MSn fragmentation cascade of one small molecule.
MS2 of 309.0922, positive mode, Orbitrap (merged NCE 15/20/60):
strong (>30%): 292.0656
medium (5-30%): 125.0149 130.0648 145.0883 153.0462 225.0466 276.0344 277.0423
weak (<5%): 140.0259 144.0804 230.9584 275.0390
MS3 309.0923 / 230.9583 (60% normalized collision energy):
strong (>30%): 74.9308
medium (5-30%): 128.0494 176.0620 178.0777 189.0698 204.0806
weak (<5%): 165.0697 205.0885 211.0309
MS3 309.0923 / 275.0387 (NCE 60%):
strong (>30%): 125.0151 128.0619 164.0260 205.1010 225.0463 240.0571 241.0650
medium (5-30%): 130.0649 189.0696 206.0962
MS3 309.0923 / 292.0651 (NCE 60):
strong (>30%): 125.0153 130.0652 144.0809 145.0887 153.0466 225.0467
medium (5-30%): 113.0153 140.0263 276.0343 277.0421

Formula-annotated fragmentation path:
C16H19Cl2N2+, minus H6N2 gives C16H13Cl2+
C16H19Cl2N2+, minus H3N gives C16H16Cl2N+
{"adduct": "[M+H]+", "formula": "C16H18Cl2N2", "smiles": "CC(N)(c1ccc(Cl)cc1)C(C)(N)c1ccc(Cl)cc1"}
